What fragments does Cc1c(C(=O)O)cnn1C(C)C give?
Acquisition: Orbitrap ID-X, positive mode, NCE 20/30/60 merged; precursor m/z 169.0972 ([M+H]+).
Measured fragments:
Big peaks (over 30%):
127.050 [C5H7N2O2+]
Mid-size peaks (5 to 30%):
169.097 [C8H13N2O2+] 109.040 [C5H5N2O+] 83.060 [C4H7N2+] 56.049 43.054 [C3H7+] 42.034
Small peaks (up to 5%):
41.039 [C3H5+]
